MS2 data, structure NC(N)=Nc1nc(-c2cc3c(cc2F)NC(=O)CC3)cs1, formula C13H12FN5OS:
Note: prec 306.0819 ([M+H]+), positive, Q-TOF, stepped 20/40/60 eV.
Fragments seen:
mz,intensity
180.029,6
189.058,6
221.031,5
222.044,6
237.050,6
264.060,81
289.056,44
306.083,100
CCS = 173.3
